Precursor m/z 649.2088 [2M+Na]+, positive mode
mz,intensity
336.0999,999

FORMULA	C13H19N3O4S
INSTRUMENT	Bruker timsTOF Pro 2
COLLISION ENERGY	20/40/60 eV combined
CCS	252.3
